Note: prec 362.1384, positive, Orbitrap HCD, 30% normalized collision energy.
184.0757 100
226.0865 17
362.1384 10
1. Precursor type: [M+H]+
2. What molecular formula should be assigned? C22H19NO4
3. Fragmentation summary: 226.0865 C14H12NO2+, 184.0757 C12H10NO+
4. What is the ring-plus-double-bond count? 14
5. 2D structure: CC(=O)Oc1ccc(C(c2ccc(OC(C)=O)cc2)c2ccccn2)cc1
6. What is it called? bisacodyl
